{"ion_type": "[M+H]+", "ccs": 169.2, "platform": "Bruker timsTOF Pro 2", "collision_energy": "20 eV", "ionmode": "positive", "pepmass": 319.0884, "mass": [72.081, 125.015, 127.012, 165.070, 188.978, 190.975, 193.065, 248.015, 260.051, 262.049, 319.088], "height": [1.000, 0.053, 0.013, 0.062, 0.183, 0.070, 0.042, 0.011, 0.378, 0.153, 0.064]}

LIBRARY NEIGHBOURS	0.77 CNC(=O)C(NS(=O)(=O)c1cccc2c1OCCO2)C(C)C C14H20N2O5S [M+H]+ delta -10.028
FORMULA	C13H19ClN2O3S
FRAGMENTS	260.051 C11H15ClNO2S+; 193.065 C6H13N2O3S+; 188.978 C7H6ClO2S+; 125.015 C7H6Cl+; 72.081 C4H10N+
DIAGNOSTIC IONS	125.015 = chlorobenzyl
SMILES	CCCN(CC(=O)NC)S(=O)(=O)c1ccc(Cl)cc1C
NAME	N-methyl-2-(N-propyl-4-chloro-2-methylbenzenesulfonamido)acetamide
